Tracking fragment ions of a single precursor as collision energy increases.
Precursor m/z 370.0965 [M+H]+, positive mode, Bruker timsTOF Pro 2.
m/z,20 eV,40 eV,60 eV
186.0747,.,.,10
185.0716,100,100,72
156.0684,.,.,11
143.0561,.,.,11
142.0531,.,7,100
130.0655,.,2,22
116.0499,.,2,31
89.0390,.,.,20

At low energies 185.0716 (C11H9N2O+) dominates the spectrum; 142.0531 (C9H6N2+) does so at high energies.
fragments	185.0716 C11H9N2O+; 156.0684 C10H8N2+; 142.0531 C9H6N2+; 89.0390 C7H5+
formula	C19H16ClN3O3
smiles	COC(=O)c1ccc(NC(=O)c2cc(C)n(-c3ccccc3)n2)cc1Cl
name	methyl 2-chloro-4-(5-methyl-1-phenyl-1H-pyrazole-3-amido)benzoate
